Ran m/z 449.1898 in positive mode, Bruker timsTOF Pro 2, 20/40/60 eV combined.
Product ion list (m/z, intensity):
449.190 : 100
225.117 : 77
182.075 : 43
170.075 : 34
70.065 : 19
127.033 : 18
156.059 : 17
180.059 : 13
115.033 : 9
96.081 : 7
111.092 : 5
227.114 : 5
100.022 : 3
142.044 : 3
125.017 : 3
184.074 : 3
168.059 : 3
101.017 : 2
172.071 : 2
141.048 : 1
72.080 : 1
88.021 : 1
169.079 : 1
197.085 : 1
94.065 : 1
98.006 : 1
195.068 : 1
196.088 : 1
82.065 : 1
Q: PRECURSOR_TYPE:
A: [M+H]+
Q: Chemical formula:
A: C21H29ClN6OS
Q: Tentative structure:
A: CCc1nsc(N2CCCN(CC(=O)N3CCN(c4cccc(Cl)c4)CC3)CC2)n1
